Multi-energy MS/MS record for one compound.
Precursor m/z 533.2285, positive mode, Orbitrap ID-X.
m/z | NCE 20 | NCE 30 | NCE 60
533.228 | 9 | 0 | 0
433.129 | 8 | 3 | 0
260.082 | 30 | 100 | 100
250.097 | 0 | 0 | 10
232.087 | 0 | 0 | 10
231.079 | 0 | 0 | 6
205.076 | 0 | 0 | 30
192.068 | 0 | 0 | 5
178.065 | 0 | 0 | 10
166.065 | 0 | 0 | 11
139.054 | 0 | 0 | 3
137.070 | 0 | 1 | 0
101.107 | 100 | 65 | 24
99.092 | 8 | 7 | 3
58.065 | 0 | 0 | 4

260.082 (C16H10N3O+) becomes the base peak at high energy, while 101.107 (C5H13N2+) holds that role at low energy.
Question: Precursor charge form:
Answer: [M+H]+
Question: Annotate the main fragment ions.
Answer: 260.082 C16H10N3O+, 232.087 C15H10N3+, 101.107 C5H13N2+
Question: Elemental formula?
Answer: C29H27F3N6O
Question: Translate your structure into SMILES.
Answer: Cc1ccc(C(=O)Nc2ccc(CN3CCN(C)CC3)c(C(F)(F)F)c2)cc1C#Cc1cnc2ccnn2c1
